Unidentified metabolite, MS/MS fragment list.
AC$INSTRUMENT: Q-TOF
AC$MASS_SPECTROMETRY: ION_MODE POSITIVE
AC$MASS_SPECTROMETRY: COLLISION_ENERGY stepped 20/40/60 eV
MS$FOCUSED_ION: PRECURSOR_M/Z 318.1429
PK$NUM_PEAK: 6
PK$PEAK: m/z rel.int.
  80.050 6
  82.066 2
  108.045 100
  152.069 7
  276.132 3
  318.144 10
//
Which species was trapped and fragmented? [M+H]+
Which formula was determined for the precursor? C14H19F3N3O2+
Note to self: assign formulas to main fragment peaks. 152.069 C6H9F3N+; 80.050 C5H6N+
What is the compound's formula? C14H18F3N3O2
Degree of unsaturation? 6
What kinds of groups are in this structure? amide, piperidine, trifluoromethyl
Report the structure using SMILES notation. c1(C)cc[nH]c1C(=O)NC1CCC(C(F)(F)F)N(C(C)=O)C1
